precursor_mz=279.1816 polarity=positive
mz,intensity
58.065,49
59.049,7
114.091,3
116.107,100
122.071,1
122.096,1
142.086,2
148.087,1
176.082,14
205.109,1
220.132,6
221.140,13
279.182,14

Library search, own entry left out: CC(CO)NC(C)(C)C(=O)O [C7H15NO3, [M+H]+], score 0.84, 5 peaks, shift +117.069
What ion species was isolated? [M+H]+
Suggest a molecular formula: C14H22N4O2
Key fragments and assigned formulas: 221.140 C11H17N4O+; 176.082 C9H10N3O+; 116.107 C6H14NO+; 59.049 C3H7O+; 58.065 C3H8N+
Ring/double-bond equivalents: 6
Annotation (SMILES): CCN(Cc1cc(-c2cnn(C)c2C)no1)C(C)CO
Instrument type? Orbitrap ID-X
CE: stepped or merged NCE 20/30/60
